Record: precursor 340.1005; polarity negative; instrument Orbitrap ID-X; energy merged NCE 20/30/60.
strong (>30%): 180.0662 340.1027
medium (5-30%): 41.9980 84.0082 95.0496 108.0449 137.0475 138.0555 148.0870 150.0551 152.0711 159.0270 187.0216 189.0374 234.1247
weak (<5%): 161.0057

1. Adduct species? [M-H]-
2. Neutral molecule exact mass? 341.1086
3. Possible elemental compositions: C20H12FN5 (+0.3 ppm), C16H17F2NO5 (+0.9 ppm), C19H19NO3S (-2.3 ppm), C11H17F6NO4 (+4.7 ppm); 36 CHNOPSFCl formulas within 5 ppm
4. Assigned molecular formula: C19H19NO3S
5. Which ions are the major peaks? 180.0662 C9H10NO3-; 152.0711 C8H10NO2-; 138.0555 C7H8NO2-
6. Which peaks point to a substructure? 41.9980 = cyanate
7. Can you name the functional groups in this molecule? amide; alcohol; benzene ring; furan; thiophene
8. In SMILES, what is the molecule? c1sccc1-c1ccc(C(O)CNC(=O)c2cc(C)oc2C)cc1
